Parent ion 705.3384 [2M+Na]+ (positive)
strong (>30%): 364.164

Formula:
C19H23N3O3
Which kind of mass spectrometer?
Bruker timsTOF Pro 2
Energy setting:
stepped 20/40/60 eV
CCS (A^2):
270.5
